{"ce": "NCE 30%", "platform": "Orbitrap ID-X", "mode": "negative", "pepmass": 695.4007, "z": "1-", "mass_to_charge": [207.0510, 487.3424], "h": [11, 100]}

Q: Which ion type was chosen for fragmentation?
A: [M+HCOO]-
Q: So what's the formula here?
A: C36H58O10
Q: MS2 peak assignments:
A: 487.3424 C30H47O5-, 207.0510 C7H11O7-
Q: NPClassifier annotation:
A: Terpenoids; Triterpenoids; Ursane and Taraxastane triterpenoids
Q: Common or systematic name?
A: Rosamultin
Q: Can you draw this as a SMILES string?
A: CC1CCC2(C(=O)OC3OC(CO)C(O)C(O)C3O)CCC3(C)C(=CCC4C5(C)CC(O)C(O)C(C)(C)C5CCC43C)C2C1(C)O
